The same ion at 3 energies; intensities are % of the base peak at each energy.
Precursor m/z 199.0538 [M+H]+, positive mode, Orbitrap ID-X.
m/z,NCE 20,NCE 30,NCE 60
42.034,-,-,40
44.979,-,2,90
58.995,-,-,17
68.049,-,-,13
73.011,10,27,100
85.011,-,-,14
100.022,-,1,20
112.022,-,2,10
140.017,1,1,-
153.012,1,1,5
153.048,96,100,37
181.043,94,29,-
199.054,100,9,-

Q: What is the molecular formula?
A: C8H10N2O2S
Q: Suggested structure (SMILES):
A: Cc1nsc(NC2CC2)c1C(=O)O
